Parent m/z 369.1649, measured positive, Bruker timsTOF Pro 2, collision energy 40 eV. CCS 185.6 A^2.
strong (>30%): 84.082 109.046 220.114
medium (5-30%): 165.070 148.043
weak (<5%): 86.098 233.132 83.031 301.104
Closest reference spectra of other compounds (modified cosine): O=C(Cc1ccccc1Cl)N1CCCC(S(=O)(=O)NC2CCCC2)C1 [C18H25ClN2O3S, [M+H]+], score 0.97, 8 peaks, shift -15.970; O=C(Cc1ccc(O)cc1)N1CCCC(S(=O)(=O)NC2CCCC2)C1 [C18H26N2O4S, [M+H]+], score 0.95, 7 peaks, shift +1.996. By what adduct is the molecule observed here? [M+H]+. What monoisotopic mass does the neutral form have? 368.1570. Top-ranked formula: C18H25FN2O3S. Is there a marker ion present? 109.046 = fluorobenzyl; 84.082 = tetrahydropyridinium (piperidine type). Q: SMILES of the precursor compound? O=C(Cc1ccc(F)cc1)N1CCCC(S(=O)(=O)NC2CCCC2)C1.
